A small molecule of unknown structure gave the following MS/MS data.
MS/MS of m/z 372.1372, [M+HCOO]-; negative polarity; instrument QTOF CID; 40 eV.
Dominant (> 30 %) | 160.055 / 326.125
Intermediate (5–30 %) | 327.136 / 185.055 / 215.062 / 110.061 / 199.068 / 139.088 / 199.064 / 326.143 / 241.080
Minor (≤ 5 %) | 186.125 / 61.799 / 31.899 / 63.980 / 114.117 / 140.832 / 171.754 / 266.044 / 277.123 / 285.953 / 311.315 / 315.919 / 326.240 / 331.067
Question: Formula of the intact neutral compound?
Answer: C18H18FN3O2
Question: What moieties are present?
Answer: amide; benzene ring; aryl fluoride
Question: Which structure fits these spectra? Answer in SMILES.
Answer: O=C(NC1CN(C(=O)c2c[nH]cc2-c2ccc(F)cc2)C1)C1CC1
